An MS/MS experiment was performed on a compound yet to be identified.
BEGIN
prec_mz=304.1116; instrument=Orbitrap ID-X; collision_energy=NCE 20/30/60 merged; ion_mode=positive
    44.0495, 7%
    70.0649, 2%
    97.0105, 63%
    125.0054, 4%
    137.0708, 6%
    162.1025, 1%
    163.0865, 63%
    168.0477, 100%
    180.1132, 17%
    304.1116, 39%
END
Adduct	[M+H]+
Formula	C15H17N3O2S
Smiles	O=C(Cc1cccs1)NCCn1nc2c(cc1=O)CCC2
